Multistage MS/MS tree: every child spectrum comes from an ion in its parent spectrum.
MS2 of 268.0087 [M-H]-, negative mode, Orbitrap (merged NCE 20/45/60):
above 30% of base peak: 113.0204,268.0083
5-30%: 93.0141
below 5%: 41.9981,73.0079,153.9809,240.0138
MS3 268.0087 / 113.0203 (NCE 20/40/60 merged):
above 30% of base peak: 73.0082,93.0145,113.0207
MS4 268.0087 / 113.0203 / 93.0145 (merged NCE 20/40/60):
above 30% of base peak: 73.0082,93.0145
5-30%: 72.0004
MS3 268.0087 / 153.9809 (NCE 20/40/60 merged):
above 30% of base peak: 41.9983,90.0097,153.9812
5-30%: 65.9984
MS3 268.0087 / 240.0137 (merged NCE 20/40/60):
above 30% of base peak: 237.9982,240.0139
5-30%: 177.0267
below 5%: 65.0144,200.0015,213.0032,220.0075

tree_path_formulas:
C11H5ClF2N3O-, minus C5H2ClN3O gives C6H3F2-, minus FH gives C6H2F-
C11H5ClF2N3O-, minus C6H4F2 gives C5HClN3O-
C11H5ClF2N3O-, minus CO gives C10H5ClF2N3-
Formula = C11H6ClF2N3O
Smiles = O=C(Nc1cnc(Cl)nc1)c1ccc(F)c(F)c1
